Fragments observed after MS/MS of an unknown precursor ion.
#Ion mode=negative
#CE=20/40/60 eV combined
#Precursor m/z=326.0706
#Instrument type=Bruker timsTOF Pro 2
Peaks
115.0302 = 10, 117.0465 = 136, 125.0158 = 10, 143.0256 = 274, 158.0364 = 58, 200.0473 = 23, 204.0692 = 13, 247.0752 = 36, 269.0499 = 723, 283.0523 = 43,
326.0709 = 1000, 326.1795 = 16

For [M-H]- the neutral molecule weighs 326.0706 + 1.0073 = 327.0779.
Of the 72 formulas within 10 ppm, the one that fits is C17H14ClN3O2 (+1.3 ppm, RDBE 12).
Interpreting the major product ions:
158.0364 C8H4N3O-, loss of C9H9ClO
143.0256 C8H3N2O-, loss of C9H10ClNO
117.0465 C7H5N2-, loss of C10H8ClNO2
Substructures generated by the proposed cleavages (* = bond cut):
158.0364 *Nc1ccc(-c2nnc(*)o2)cc1
143.0256 *c1ccc(-c2nnc(*)o2)cc1
The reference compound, Cc1nnc(-c2ccc(NC(=O)c3cccc(Cl)c3C)cc2)o1, has the formula C17H14ClN3O2.
Positional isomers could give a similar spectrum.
